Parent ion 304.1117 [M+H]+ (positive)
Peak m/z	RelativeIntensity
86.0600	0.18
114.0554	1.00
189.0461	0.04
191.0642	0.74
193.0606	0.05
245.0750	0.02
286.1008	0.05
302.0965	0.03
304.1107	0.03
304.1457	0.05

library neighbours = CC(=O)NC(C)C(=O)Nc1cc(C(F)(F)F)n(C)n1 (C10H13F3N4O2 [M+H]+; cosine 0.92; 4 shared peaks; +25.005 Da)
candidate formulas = C15H14F5N (-0.7 ppm), C15H17N3O2S (+0.9 ppm), C23H13N (-1.2 ppm), C12H21ClF3NS (+2.9 ppm), C8H20ClFN5O2P (+5.6 ppm); 45 CHNOPSFCl formulas within 10 ppm
formula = C15H17N3O2S
smiles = C(C)(=O)N(C)CC(=O)Nc1nc(Cc2ccccc2)cs1
instrument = Bruker timsTOF Pro 2
collision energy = 20 eV
ccs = 170.2
